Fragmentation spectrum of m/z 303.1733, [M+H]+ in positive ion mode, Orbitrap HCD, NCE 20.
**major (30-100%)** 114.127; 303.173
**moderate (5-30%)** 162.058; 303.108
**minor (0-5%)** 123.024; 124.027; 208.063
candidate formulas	C14H26N2O3S (-1.3 ppm), C15H19FN6 (+1.7 ppm), C16H27ClO3 (+3.8 ppm); 10 CHNOPSFCl formulas within 5 ppm
formula	C14H26N2O3S
fragments	162.058 C6H12NO2S+; 114.127 C7H16N+
smiles	CC1CC(C)CN(C(=O)C2CCCN(S(C)(=O)=O)C2)C1
